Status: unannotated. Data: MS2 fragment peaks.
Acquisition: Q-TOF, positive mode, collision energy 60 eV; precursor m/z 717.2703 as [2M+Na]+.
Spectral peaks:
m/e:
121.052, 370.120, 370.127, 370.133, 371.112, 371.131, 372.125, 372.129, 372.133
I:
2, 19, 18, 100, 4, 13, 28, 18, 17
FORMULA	C18H22ClN3O2
RDBE	9
SMILES	COC1CC(C(=O)N2CCCC2)N(Cc2ccc(Cl)cc2C#N)C1
